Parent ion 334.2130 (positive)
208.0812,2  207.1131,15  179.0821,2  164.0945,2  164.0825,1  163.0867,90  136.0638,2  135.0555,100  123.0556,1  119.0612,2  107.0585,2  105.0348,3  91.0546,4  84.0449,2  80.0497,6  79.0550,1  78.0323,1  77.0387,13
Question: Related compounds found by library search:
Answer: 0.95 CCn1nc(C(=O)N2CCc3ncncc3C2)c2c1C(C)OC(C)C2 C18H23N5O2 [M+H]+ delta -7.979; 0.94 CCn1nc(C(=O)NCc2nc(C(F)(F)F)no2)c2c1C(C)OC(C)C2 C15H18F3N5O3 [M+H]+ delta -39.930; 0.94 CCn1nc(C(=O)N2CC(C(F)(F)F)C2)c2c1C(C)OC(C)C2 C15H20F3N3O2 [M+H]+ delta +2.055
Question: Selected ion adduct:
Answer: [M+H]+
Question: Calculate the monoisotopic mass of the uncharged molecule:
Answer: 333.2052
Question: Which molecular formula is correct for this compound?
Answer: C18H27N3O3
Question: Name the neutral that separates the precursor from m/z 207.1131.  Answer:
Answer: C7H13NO
Question: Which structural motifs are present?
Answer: amide; alcohol; pyrazole
Question: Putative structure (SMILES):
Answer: CCn1nc(C(=O)NC2CC3(CC(O)C3)C2)c2c1C(C)OC(C)C2
Question: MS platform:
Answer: Bruker timsTOF Pro 2
Question: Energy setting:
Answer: 60 eV
Question: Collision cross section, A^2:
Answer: 188.8
